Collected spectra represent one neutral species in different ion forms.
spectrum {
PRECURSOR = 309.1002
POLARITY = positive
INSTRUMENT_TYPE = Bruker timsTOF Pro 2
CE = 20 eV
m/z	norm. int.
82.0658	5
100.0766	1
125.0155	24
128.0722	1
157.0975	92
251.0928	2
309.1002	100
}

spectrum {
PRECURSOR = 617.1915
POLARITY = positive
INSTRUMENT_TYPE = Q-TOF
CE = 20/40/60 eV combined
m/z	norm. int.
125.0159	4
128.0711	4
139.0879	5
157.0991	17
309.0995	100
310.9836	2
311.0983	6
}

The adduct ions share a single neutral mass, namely 308.0929 from 309.1002 as [M+H]+; 308.0921 from 617.1915 as [2M+H]+.
FORMULA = C15H17ClN2O3
FRAGMENTS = from the [M+H]+ precursor, 157.0975 C7H13N2O2+; 125.0155 C7H6Cl+; 82.0658 C5H8N+
SMILES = C1(=O)COC2CCN(C(=O)Cc3ccccc3Cl)CC2N1
